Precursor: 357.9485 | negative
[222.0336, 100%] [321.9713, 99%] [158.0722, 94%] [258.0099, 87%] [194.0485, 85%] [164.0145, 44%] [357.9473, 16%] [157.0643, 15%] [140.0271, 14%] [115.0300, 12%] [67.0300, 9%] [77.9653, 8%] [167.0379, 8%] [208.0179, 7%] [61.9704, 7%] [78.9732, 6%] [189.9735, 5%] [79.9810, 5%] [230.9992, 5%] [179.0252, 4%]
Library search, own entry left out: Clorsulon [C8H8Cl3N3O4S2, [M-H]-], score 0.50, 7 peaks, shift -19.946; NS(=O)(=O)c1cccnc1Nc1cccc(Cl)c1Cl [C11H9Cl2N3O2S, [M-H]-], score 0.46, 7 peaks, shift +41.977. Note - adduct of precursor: [M-H]-. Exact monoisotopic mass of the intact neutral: 358.9568. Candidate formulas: C9H4ClFN7O2PS (+0.1 ppm), C12H7Cl2F4NOS (-1.0 ppm), C9H11Cl2N3O4S2 (-2.9 ppm), C9H3Cl2N7O5 (-4.2 ppm); 50 CHNOPSFCl formulas within 5 ppm. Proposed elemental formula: C9H11Cl2N3O4S2. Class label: Benzothiadiazines. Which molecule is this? methyclothiazide. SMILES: CN1C(CCl)Nc2cc(Cl)c(S(N)(=O)=O)cc2S1(=O)=O. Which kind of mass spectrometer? Orbitrap ID-X, MSn scans merged into one pseudo-MS2. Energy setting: NCE 20/30/40/60 merged.
